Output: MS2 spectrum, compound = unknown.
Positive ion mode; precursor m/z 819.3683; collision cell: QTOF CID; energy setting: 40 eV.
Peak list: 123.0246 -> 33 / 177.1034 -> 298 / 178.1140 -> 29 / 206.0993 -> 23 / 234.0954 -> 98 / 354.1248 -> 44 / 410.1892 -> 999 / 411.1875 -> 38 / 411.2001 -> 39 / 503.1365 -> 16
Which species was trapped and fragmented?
[2M+H]+
Which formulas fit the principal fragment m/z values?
354.1248 C19H17FN3O3+
How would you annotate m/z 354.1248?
C19H17FN3O3+
Candidate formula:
C23H24FN3O3
Translate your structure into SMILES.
O=C(Nc1ccc(N2CCCC2=O)cc1)C1CCN(C(=O)c2ccc(F)cc2)CC1
